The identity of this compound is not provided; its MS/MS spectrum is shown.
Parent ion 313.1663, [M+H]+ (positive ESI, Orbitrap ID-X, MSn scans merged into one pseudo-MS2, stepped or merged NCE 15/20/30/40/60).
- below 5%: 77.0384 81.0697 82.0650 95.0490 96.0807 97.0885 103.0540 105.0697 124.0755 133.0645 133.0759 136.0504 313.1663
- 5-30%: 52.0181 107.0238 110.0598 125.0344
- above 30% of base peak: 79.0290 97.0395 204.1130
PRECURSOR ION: C17H21N4O2+
FORMULA: C17H20N4O2
GROUPS: amide, pyridine, piperidine
SMILES: Cc1cnccc1OCC1CCN(C(=O)c2cnccn2)CC1
